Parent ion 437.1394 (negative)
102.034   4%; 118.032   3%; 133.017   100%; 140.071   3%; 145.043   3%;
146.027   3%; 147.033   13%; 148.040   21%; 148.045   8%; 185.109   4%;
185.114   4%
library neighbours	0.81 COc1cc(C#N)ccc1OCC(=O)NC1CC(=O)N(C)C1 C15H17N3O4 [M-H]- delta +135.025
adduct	[M+HCOO]-
candidate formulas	C19H24N2O5S (+1.5 ppm), C16H28ClF3O3S (+3.1 ppm), C22H29ClS2 (+3.3 ppm), C17H18F6N4 (-6.0 ppm); 143 CHNOPSFCl formulas within 10 ppm
formula	C19H24N2O5S
fragments	148.045 C5H10NO2S-; 148.040 C8H6NO2-; 147.033 C8H5NO2-; 133.017 C7H3NO2-; 102.034 C7H4N-
rdbe	9
groups	amide; sulfone; methoxy; nitrile; benzene ring
smiles	COc1cc(C#N)ccc1OCC(=O)N(C1CCCC1)C1CCS(=O)(=O)C1
name	2-(4-cyano-2-methoxyphenoxy)-N-cyclopentyl-N-(1,1-dioxo-1lambda6-thiolan-3-yl)acetamide
instrument	Bruker timsTOF Pro 2
collision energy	60 eV
ccs	203.7
